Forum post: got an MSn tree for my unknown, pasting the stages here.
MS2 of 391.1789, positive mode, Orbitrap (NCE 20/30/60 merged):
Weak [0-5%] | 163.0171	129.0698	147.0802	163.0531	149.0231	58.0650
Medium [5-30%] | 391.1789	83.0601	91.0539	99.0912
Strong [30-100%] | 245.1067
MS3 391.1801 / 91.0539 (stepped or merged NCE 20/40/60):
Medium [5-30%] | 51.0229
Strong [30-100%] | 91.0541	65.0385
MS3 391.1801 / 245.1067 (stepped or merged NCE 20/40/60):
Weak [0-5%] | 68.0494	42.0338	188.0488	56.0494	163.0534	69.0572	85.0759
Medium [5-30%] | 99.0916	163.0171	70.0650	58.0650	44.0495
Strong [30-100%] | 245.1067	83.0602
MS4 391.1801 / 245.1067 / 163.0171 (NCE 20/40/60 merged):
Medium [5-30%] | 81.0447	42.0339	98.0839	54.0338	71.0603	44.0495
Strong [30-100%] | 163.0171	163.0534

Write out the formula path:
C19H27N4O3S+, minus C12H20N4O3S gives C7H7+
C19H27N4O3S+, minus C10H10O gives C9H17N4O2S+
1. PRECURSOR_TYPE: [M+H]+
2. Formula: C19H26N4O3S
3. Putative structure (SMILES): Cn1cnc(S(=O)(=O)N2CCCN(C(=O)CCCc3ccccc3)CC2)c1
